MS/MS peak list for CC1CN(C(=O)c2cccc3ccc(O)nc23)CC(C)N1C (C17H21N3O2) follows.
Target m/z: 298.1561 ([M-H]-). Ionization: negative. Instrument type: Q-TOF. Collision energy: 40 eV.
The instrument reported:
143.0358   4; 144.0450   100 [C9H6NO-]; 184.0780   5; 198.0655   3; 225.0673   4 [C13H9N2O2-]; 296.1410   6; 298.1576   5 [C17H20N3O2-]
